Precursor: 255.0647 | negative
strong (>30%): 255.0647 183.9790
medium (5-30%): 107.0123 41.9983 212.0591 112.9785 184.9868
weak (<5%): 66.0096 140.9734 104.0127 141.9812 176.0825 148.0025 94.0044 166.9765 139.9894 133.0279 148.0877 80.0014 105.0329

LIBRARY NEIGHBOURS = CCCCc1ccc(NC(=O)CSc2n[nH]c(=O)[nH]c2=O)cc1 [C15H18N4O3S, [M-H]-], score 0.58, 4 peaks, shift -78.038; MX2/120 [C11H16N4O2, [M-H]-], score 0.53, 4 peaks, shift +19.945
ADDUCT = [M-H]-
NEUTRAL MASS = 256.0727
FORMULA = C10H13ClN4O2
FRAGMENTS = 184.9868 C5H2ClN4O2-; 183.9790 C5HClN4O2-; 41.9983 CNO-
RDBE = 6
CLASS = Imidazopyrimidines / Purines and purine derivatives
GROUPS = imidazole, pyrimidine, aryl chloride
SMILES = CCCCCn1c(=O)[nH]c(=O)c2[nH]c(Cl)nc21
INSTRUMENT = Orbitrap ID-X, MSn scans merged into one pseudo-MS2
COLLISION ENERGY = NCE 20/40/45/60 merged
